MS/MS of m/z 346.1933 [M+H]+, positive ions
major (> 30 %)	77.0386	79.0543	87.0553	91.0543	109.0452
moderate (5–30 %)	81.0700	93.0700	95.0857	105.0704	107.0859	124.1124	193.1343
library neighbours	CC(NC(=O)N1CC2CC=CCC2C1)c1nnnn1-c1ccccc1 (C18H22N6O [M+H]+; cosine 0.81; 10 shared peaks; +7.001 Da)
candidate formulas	C19H24FN3O2 (+2.2 ppm), C18H29ClFNO2 (-3.1 ppm), C11H29ClFN7S (-5.1 ppm), C14H30F2NO4P (-5.9 ppm), C17H23F4N3 (+9.3 ppm); 40 CHNOPSFCl formulas within 10 ppm
formula	C19H24FN3O2
precursor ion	C19H25FN3O2+
groups	amide, urea, benzene ring, pyrrolidine, aryl fluoride
smiles	O=C(Cc1cccc(F)c1)NCCNC(=O)N1CC2CC=CCC2C1
instrument	Bruker timsTOF Pro 2
collision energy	60 eV
ccs	190.7
